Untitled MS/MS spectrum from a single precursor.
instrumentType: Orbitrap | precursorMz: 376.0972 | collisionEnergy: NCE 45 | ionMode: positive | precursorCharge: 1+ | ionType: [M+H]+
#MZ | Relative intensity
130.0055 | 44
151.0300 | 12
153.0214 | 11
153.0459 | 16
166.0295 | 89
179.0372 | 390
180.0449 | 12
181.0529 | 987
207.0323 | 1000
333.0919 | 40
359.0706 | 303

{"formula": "C17H15ClFN5O2", "smiles": "CCc1nc2ccc(Cl)cn2c1C(=O)Nc1ccc(F)c(NC(N)=O)c1"}
